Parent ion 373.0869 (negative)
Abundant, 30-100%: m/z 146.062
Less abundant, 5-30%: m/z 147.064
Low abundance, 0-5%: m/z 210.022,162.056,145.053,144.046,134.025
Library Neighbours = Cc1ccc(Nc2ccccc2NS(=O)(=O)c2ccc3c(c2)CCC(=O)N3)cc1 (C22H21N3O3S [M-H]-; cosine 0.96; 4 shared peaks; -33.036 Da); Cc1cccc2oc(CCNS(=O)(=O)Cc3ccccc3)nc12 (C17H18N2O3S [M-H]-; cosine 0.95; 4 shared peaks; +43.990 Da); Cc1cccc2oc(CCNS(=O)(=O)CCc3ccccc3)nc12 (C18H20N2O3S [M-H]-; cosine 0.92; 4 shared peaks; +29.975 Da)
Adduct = [M-H]-
Candidate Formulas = C18H18N2O5S (+1.4 ppm), C15H14N6O6 (-8.8 ppm), C12H16F2N8S2 (+9.2 ppm); 147 CHNOPSFCl formulas within 10 ppm
Formula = C18H18N2O5S
Fragments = 146.062 C9H8NO-; 144.046 C9H6NO-
Rdbe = 11
Name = 4-ethyl-3-(2-oxo-1,2,3,4-tetrahydroquinoline-6-sulfonamido)benzoic acid
Smiles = CCc1ccc(C(=O)O)cc1NS(=O)(=O)c1ccc2c(c1)CCC(=O)N2
Instrument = Bruker timsTOF Pro 2
Collision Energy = 60 eV
Ccs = 187.7
